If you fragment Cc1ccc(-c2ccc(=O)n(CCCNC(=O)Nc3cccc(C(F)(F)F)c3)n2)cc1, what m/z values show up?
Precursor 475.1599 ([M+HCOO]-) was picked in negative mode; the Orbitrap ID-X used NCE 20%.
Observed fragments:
30-100% | 160.0370, 429.1532 [C22H20F3N4O2-]
5-30% | 44.9976, 185.0710
0-5% | 243.0742
